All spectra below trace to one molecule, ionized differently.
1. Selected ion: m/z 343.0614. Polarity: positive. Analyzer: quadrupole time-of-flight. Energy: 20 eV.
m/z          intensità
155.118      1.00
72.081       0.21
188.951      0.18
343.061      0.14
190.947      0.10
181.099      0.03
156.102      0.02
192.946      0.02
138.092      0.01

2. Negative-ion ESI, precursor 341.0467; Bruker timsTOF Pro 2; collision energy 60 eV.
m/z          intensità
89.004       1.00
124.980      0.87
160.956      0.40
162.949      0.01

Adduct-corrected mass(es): 342.0541 from 343.0614 as [M+H]+; 342.0540 from 341.0467 as [M-H]-.
Formula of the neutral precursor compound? C15H16Cl2N2O3. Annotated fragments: from the [M-H]- precursor, 160.956 C6H3Cl2O-, 124.980 C6H2ClO-, 89.004 C6HO-. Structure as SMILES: O=C(NCC1CC(=O)N(C2CC2)C1)c1c(O)cc(Cl)cc1Cl.
